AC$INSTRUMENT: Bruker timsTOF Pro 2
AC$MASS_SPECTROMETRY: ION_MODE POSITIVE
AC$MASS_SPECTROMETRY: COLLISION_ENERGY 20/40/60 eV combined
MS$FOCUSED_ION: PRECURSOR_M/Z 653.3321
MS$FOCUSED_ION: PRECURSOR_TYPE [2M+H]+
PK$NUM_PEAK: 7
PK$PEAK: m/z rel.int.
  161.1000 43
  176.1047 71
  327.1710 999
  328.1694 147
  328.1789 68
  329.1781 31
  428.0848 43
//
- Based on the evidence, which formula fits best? C19H22N2O3
- Assign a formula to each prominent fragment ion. 327.1710 C19H23N2O3+
